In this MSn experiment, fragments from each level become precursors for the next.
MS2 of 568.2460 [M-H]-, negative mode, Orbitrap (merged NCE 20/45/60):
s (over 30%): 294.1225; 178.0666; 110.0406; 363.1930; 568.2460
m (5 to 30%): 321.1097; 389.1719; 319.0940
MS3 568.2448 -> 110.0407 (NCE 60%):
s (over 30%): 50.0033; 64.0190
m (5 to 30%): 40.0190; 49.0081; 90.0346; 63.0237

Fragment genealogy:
C31H31FN7O3- -(C25H26N6O3)-> C6H5FN-
Formula	C31H32FN7O3
Smiles	CN(C)C(=O)c1cc2cnc(Nc3ccc(NC(=O)C4(C(=O)Nc5ccc(F)cc5)CC4)cc3)nc2n1C1CCCC1
Name	CDK9-IN-8
